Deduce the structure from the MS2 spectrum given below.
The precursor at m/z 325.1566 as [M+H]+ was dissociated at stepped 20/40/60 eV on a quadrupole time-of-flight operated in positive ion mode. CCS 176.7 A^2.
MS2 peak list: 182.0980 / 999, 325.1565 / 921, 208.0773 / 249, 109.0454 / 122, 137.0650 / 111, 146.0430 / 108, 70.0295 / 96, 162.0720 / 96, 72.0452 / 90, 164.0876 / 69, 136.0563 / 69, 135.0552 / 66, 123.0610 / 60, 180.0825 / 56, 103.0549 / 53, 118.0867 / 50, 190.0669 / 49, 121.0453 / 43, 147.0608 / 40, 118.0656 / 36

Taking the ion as [M+H]+, the neutral mass is 325.1566 - 1.0073 = 324.1493 Da.
Accurate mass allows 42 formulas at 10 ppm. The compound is C16H21FN2O4 (+2.4 ppm, 7 rings plus double bonds).
Assign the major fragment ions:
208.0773 C11H11FNO2+, loss of C5H11NO2
182.0980 C10H13FNO+, loss of C6H9NO3
162.0720 C10H9FN+, loss of C6H13NO4
137.0650 C8H8FN+, loss of C8H14NO4
109.0454 C7H6F+, loss of C9H16N2O4; fluorobenzyl
72.0452 C3H6NO+, loss of C13H16FNO3
70.0295 C3H4NO+, loss of C13H18FNO3
Bond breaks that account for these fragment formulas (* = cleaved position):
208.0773 *C(=O)N1CCOC(c2ccc(F)cc2)C1
182.0980 *N1CCOC(c2ccc(F)cc2)C1
109.0454 *C(*)c1ccc(F)cc1
This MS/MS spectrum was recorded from COC1COCC1NC(=O)N1CCOC(c2ccc(F)cc2)C1, which has the formula C16H21FN2O4.
